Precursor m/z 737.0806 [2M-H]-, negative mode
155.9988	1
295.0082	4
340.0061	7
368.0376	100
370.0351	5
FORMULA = C16H16ClNO5S
PRECURSOR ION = C32H31Cl2N2O10S2-
FRAGMENTS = 340.0061 C14H11ClNO5S-
SMILES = CCOc1cc(C)c(Cl)cc1S(=O)(=O)Nc1cccc(C(=O)O)c1
INSTRUMENT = Bruker timsTOF Pro 2
COLLISION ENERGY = stepped 20/40/60 eV
CCS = 246.5
